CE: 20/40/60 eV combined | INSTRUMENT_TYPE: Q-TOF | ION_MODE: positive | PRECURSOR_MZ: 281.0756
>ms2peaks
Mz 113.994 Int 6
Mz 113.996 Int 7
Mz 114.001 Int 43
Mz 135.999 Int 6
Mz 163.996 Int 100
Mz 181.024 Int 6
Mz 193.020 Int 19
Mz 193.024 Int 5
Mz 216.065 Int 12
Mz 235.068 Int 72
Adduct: [M+H]+
Precursor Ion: C10H12F3N2O4+
Neutral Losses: CH2O2 (formic acid (or H2O + CO)) to 235.068
Formula: C10H11F3N2O4
Groups: carboxylic acid; amide; trifluoromethyl
Smiles: CCCC(NC(=O)c1ncoc1C(F)(F)F)C(=O)O
